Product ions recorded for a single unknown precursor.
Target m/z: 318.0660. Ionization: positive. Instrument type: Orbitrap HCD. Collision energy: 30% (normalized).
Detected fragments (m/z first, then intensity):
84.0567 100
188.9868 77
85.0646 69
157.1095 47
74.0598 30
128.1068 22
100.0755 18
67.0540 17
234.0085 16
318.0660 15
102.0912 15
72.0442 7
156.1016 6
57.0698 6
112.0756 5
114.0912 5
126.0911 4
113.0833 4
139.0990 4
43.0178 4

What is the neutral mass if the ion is [M+H]+? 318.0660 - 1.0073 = 317.0587 Da.
Against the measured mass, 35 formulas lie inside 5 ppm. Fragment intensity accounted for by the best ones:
C8H14F2N3O6P -0.3 ppm, 100%
C14H17Cl2NO3 +0.6 ppm, 100%
C9H14ClF2N3O5 -0.9 ppm, 100%
Tie-break: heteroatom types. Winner C14H17Cl2NO3 (+0.6 ppm, RDBE 6); runner-up C8H14F2N3O6P needs more element kinds.
Annotated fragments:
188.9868 C8H7Cl2O+, loss of C6H11NO2
157.1095 C8H15NO2+, loss of C6H3Cl2O
128.1068 C7H14NO+, loss of C7H4Cl2O2
100.0755 C5H10NO+, loss of C9H8Cl2O2
85.0646 C5H9O+, loss of C9H9Cl2NO2
84.0567 C5H8O+, loss of C9H10Cl2NO2
74.0598 C3H8NO+, loss of C11H10Cl2O2
Observed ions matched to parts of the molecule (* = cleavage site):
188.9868 *C(C)Oc1ccc(Cl)cc1Cl
157.1095 *C(C)C(=O)NCC1CCCO1
100.0755 *NCC1CCCO1
85.0646 *CC1CCCO1
Formula C14H17Cl2NO3 - structure CC(Oc1ccc(Cl)cc1Cl)C(=O)NCC1CCCO1.
